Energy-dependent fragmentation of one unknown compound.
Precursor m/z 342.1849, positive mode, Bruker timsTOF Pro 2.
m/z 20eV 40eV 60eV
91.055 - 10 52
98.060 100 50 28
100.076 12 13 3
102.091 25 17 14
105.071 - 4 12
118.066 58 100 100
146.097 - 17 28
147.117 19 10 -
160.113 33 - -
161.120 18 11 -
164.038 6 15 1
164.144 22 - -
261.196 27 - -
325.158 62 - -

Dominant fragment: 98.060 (C5H8NO+) at low energy, 118.066 (C8H8N+) at high energy.
- Ion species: [M+H]+
- Fragment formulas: 325.158 C16H25N2O3S+, 164.144 C11H18N+, 164.038 C5H10NO3S+, 161.120 C11H15N+, 160.113 C11H14N+, 147.117 C11H15+, 146.097 C10H12N+, 118.066 C8H8N+
- What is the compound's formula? C16H27N3O3S
- Which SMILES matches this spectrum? CC1CN(S(=O)(=O)NCC(N)c2ccc(C(C)C)cc2)CCO1
